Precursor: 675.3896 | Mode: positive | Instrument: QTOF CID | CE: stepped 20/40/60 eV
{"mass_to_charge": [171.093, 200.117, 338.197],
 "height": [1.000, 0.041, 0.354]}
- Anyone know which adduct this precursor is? [2M+H]+
- Assigned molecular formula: C19H23N5O
- Annotate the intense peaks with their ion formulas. 338.197 C19H24N5O+, 200.117 C12H14N3+, 171.093 C11H11N2+
- Detected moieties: secondary amine; benzene ring; pyrazole
- So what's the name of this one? [(3-methyl-1-phenyl-1H-pyrazol-4-yl)methyl]({[(2S,3R)-2-(1H-pyrazol-4-yl)oxolan-3-yl]methyl})amine
- Enter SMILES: Cc1nn(-c2ccccc2)cc1CNCC1CCOC1c1cn[nH]c1
